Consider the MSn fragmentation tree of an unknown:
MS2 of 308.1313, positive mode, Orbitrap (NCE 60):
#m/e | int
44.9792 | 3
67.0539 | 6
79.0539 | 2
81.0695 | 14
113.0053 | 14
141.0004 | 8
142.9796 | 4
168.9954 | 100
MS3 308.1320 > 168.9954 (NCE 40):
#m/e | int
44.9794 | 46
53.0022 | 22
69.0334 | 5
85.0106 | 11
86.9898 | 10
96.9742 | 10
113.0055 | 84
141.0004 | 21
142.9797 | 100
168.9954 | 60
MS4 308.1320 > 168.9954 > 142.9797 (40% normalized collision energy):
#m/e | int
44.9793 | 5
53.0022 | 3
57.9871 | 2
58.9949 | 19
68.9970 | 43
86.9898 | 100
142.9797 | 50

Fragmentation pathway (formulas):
C16H22NO3S+ -(C9H17N)-> C7H5O3S+ -(C2H2)-> C5H3O3S+
ADDUCT	[M+H]+
FORMULA	C16H21NO3S
SMILES	CC1CC2CCCCC2N1C(=O)c1scc2c1OCCO2
